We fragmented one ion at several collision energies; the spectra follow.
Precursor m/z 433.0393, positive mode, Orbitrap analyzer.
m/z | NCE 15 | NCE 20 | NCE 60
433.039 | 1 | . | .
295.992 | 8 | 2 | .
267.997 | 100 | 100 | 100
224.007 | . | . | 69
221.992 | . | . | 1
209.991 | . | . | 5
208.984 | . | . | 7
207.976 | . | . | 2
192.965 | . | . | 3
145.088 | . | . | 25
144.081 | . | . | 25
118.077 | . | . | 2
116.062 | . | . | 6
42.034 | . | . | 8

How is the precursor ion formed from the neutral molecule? [M+H]+
Identify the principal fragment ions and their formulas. 267.997 C11H11BrNO2+, 224.007 C10H11BrN+, 145.088 C10H11N+, 144.081 C10H10N+
So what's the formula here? C19H17BrN2O5
Can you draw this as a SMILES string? COC(=O)N1CCc2ccc(Br)cc2C1C(=O)Nc1ccc2c(c1)OCO2
